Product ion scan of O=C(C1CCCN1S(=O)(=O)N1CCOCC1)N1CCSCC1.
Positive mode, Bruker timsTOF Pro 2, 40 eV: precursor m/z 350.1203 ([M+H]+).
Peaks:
strong (>30%): 166.000
medium (5-30%): 263.052 167.995 102.038 130.033
weak (<5%): 235.057 134.027 84.044 219.080 265.047 87.026 114.037 86.060
Ion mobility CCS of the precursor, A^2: 173.4
